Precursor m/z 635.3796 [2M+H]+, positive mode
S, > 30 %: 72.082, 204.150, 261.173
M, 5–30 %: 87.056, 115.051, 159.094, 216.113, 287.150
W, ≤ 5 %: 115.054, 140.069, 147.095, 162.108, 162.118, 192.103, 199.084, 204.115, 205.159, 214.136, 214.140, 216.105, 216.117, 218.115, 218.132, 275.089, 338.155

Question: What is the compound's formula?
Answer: C16H23N5O2
Question: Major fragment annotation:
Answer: 287.150 C15H19N4O2+; 261.173 C14H21N4O+; 204.150 C12H18N3+; 115.051 C4H7N2O2+; 72.082 C4H10N+
Question: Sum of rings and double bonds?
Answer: 8
Question: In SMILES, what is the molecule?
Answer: CNC(=O)NCC(=O)Nc1ccc2ccn(CCN(C)C)c2c1
Question: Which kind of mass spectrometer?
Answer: Bruker timsTOF Pro 2
Question: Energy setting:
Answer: 60 eV
Question: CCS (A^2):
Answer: 236.8
